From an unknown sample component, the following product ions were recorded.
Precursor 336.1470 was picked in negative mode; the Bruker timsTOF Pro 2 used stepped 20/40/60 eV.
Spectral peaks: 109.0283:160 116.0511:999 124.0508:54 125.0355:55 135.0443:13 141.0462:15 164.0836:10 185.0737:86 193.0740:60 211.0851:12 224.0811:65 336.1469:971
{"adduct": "[M-H]-", "neutral_mass": "337.1539", "formula": "C18H19N5O2", "rdbe": "12", "smiles": "c1cccc2[nH]c(C(=O)N3CCN(c4cc(OC)ncn4)CC3)cc12"}
